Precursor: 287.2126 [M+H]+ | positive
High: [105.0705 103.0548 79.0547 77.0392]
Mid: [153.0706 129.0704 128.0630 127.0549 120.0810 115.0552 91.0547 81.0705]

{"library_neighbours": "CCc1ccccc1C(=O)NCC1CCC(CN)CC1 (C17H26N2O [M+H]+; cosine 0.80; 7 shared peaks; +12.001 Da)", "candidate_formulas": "C18H26N2O (+2.8 ppm), C16H31O2P (-2.9 ppm), C13H26F4N2 (+7.4 ppm); 8 CHNOPSFCl formulas within 10 ppm", "formula": "C18H26N2O", "precursor_ion": "C18H27N2O+", "diagnostic_ions": "91.0547 = benzyl/tropylium, 77.0392 = phenyl", "groups": "amide, tertiary amine, benzene ring", "smiles": "c1ccc(CNC(=O)CC2C=CCC2)cc1CN(C)CC", "name": "2-(cyclopent-2-en-1-yl)-N-[(3-{[ethyl(methyl)amino]methyl}phenyl)methyl]acetamide", "instrument": "Bruker timsTOF Pro 2", "collision_energy": "60 eV", "ccs": "168.4"}
